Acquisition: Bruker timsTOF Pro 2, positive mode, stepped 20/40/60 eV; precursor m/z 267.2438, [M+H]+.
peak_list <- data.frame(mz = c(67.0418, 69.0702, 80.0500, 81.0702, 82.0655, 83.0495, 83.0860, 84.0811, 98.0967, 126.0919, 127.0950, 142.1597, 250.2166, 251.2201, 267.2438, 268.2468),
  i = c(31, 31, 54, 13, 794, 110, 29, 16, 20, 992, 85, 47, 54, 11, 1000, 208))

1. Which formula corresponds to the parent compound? C16H30N2O
2. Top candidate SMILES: O=C(CC1CCNCC1)NCC1CCCCCCC1
